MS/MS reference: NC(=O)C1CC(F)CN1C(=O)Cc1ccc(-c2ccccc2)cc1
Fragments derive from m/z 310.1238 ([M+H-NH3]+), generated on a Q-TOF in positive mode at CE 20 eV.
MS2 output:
moderate: [68.0494 [C4H6N+]]
major: [88.0558 [C4H7FN+] / 167.0859 [C13H11+]]
